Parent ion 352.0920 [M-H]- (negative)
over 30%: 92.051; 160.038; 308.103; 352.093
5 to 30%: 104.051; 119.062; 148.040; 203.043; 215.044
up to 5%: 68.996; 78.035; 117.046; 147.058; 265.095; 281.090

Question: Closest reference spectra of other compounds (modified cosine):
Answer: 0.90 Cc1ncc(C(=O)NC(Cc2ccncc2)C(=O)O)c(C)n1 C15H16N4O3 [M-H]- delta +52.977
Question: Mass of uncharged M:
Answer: 353.0987
Question: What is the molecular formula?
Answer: C16H14F3N3O3
Question: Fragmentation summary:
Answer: 308.103 C15H13F3N3O-; 215.044 C9H6F3N2O-; 203.043 C8H6F3N2O-; 160.038 C7H5F3N-; 148.040 C8H6NO2-; 119.062 C7H7N2-; 104.051 C7H6N-
Question: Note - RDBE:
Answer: 10
Question: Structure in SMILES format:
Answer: Cc1nc(C(F)(F)F)ccc1C(=O)NC(Cc1ccncc1)C(=O)O
Question: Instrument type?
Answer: Bruker timsTOF Pro 2
Question: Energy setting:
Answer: 20/40/60 eV combined
Question: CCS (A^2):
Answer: 178.7
